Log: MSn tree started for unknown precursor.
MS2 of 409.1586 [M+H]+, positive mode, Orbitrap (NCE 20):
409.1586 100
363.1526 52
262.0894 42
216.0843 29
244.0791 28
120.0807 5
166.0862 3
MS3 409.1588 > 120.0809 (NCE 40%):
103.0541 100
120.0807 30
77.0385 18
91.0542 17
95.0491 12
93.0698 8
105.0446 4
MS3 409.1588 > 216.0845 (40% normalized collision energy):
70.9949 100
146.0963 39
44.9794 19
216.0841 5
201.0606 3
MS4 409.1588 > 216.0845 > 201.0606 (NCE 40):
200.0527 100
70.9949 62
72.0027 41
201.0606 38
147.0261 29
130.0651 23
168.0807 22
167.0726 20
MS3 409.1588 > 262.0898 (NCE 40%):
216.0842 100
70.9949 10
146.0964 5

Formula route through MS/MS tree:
C23H25N2O3S+ -(C15H15NO3S)-> C8H10N+
C23H25N2O3S+ -(C10H11NO3)-> C13H14NS+ -(CH3)-> C12H11NS+
Formula	C23H24N2O3S
Smiles	CC(C)c1ccc(-c2nc(CC(=O)NC(Cc3ccccc3)C(=O)O)cs2)cc1
